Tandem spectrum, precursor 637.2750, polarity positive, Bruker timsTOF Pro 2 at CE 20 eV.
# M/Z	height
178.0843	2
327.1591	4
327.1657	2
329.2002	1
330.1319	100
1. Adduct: [2M+Na]+
2. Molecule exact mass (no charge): 307.1420
3. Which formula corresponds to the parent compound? C16H21NO5
4. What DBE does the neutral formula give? 7
5. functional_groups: carboxylic acid; amide; methoxy; benzene ring
6. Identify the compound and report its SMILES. COc1cccc(C(=O)N(CCC(=O)O)C2CCOCC2)c1
